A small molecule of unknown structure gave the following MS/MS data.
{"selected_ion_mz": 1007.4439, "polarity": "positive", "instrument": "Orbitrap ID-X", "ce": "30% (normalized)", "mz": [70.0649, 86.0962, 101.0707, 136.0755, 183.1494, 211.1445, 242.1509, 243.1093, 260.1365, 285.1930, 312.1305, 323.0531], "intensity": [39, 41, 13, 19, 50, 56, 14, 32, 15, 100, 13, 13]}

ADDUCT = [M+H]+
FORMULA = C43H66N12O12S2
NAME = oxystin
SMILES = CCC(C)C1NC(=O)C(Cc2ccc(O)cc2)NC(=O)C(N)CSSCC(C(=O)N2CCCC2C(=O)NC(CC(C)C)C(=O)NCC(N)=O)NC(=O)C(CC(N)=O)NC(=O)C(CCC(N)=O)NC1=O
REPORTED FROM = Oxystelma esculentum
